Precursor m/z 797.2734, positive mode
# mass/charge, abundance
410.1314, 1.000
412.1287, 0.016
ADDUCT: [2M+Na]+
FORMULA: C20H22FN3O2S
PRECURSOR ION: C40H44F2N6NaO4S2+
INSTRUMENT: Bruker timsTOF Pro 2
COLLISION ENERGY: 40 eV
CCS: 280.9
